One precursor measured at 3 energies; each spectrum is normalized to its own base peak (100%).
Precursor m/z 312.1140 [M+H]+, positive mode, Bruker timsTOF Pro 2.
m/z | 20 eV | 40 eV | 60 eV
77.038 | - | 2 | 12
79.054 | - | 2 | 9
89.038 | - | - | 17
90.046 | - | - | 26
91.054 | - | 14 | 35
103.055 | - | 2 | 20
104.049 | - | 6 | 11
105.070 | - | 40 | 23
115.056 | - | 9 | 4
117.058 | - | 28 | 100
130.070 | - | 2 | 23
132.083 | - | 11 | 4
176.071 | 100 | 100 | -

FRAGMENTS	176.071 C10H10NO2+, 104.049 C7H6N+, 91.054 C7H7+, 89.038 C7H5+, 77.038 C6H5+
FORMULA	C17H14FN3O2
SMILES	N#Cc1c(F)cccc1NCc1cccc(N2CCOC2=O)c1
